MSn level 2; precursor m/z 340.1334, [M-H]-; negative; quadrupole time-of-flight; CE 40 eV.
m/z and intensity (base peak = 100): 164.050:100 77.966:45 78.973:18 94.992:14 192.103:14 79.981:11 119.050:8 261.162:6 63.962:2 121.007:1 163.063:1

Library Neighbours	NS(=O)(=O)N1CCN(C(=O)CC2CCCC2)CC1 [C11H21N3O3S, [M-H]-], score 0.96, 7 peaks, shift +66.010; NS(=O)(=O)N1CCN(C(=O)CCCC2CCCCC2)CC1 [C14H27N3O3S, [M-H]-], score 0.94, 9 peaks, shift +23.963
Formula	C15H23N3O4S
Fragments	164.050 C4H10N3O2S-; 78.973 HNO2S-; 77.966 NO2S-
Groups	amide, sulfonamide, benzene ring, piperazine
Smiles	CCOc1ccc(CCC(=O)N2CCN(S(N)(=O)=O)CC2)cc1
